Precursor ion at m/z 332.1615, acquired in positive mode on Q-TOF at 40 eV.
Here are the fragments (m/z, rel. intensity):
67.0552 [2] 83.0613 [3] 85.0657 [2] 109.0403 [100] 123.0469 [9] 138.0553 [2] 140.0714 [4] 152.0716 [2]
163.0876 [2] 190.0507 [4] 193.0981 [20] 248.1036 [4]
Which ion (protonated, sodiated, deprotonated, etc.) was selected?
[M+H]+
Neutral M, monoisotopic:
331.1532
Identify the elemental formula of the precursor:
C17H22N3O4+
Which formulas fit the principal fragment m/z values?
248.1036 C12H14N3O3+; 193.0981 C10H13N2O2+; 140.0714 C7H10NO2+; 109.0403 C5H5N2O+
m/z 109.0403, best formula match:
C5H5N2O+
Name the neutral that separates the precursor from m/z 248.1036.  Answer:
C5H8O
Formula:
C17H21N3O4
How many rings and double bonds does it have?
9
Notes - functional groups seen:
amide; phenol; methoxy; benzene ring; pyrazole
Compound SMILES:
COc1ccc(O)c(NC(=O)c2cnn(C3CCOCC3)c2C)c1
